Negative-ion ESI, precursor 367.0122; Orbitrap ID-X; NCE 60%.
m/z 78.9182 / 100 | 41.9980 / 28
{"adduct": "[M-H]-", "neutral_mass": "368.0194", "formula": "C15H17BrN2O2S", "smiles": "s1cccc1C(CCO)CCNC(=O)c1cncc(Br)c1"}
